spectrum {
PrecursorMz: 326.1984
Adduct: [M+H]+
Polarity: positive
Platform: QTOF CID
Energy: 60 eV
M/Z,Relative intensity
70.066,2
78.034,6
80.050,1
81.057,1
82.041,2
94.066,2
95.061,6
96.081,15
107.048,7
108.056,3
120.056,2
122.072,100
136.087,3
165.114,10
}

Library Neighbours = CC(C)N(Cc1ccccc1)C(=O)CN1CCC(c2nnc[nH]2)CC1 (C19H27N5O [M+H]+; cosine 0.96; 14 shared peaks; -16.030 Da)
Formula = C18H23N5O
Fragments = 165.114 C8H13N4+, 122.072 C6H8N3+, 107.048 C7H7O+, 96.081 C6H10N+, 78.034 C5H4N+
Rdbe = 10
Smiles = CC1Cc2ccccc2N1C(=O)CN1CCC(c2nnc[nH]2)CC1
